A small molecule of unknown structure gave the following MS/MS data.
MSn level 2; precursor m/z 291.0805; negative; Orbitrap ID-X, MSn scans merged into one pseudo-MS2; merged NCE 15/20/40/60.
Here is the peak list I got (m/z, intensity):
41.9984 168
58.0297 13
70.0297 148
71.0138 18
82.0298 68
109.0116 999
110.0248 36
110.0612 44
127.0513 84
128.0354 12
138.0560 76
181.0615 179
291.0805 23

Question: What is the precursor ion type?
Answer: [M-H]-
Question: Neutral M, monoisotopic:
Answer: 292.0882
Question: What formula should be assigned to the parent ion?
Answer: C14H15N2O3S-
Question: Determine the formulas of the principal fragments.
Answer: 181.0615 C8H9N2O3-; 127.0513 C5H7N2O2-; 109.0116 C6H5S-; 70.0297 C3H4NO-; 41.9984 CNO-
Question: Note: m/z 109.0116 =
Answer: C6H5S-
Question: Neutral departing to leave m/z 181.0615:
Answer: C6H6S
Question: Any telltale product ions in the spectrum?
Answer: 41.9984 = cyanate
Question: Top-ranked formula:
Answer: C14H16N2O3S
Question: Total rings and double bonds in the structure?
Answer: 8
Question: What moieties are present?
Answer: amide; imide; thioether; benzene ring
Question: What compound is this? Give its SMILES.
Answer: O=C1CCC(NC(=O)CCSc2ccccc2)C(=O)N1
